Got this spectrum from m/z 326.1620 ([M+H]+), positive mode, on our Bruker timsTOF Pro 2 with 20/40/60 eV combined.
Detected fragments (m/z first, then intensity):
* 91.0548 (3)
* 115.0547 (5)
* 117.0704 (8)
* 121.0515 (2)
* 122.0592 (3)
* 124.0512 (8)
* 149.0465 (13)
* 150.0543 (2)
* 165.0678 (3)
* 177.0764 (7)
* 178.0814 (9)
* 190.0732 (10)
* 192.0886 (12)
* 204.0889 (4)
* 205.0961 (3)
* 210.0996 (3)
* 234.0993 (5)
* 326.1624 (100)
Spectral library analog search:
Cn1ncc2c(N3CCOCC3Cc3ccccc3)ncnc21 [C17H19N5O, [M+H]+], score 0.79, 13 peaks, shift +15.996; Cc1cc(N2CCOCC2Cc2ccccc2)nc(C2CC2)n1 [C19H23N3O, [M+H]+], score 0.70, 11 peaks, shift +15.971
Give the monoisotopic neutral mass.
325.1539
So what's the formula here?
C17H19N5O2
Label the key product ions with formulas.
234.0993 C10H12N5O2+; 204.0889 C9H10N5O+; 192.0886 C8H10N5O+; 190.0732 C8H8N5O+; 177.0764 C8H9N4O+; 149.0465 C6H5N4O+; 117.0704 C9H9+; 115.0547 C9H7+
Output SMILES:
Cn1ncc2c(=O)[nH]c(N3CCOCC3Cc3ccccc3)nc21
